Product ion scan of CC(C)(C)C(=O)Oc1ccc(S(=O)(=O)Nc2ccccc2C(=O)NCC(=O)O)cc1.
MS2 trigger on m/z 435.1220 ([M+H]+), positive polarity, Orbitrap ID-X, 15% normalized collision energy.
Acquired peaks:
big peaks:
57.0698, 177.0659, 360.0896
mid-size peaks:
276.0327, 435.1216
small peaks:
120.0443, 149.0708, 194.0687, 378.0999, 389.1158, 417.1100
